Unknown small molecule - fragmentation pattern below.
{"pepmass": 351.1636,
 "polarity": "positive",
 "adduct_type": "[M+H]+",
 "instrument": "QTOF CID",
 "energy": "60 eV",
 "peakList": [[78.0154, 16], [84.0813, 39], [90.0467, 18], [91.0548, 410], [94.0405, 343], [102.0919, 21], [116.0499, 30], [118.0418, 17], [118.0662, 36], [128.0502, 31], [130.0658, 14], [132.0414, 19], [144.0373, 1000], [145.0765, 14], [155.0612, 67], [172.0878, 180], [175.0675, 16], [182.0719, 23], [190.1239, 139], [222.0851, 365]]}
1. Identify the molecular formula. C17H20F2N4O2
2. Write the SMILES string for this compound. O=C(Nc1cnn(C(F)F)c1)C(c1ccccc1)N1CCC(O)CC1
